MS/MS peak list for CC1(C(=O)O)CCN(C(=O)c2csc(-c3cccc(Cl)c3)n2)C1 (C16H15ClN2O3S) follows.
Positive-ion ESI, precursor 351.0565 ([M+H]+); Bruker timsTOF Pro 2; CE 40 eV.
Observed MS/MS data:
150.0112 0.02
193.9832 0.18 [C9H5ClNS+]
221.9781 1.00 [C10H5ClNOS+]
239.9892 0.06
